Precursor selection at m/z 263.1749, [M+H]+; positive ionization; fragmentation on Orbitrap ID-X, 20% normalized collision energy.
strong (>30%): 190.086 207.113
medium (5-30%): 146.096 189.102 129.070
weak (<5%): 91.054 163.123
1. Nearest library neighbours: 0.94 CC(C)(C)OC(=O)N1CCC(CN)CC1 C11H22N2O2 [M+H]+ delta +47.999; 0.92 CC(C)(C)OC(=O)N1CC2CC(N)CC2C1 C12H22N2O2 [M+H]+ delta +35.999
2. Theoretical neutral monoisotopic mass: 262.1681
3. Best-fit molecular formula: C15H22N2O2
4. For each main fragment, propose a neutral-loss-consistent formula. 207.113 C11H15N2O2+; 190.086 C11H12NO2+; 189.102 C11H13N2O+; 146.096 C10H12N+; 129.070 C10H9+; 91.054 C7H7+
5. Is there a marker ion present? 91.054 = benzyl/tropylium
6. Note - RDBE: 6
7. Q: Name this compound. tert-butyl (3S,4R)-3-amino-4-phenylpyrrolidine-1-carboxylate
8. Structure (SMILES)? CC(C)(C)OC(=O)N1CC(N)C(c2ccccc2)C1
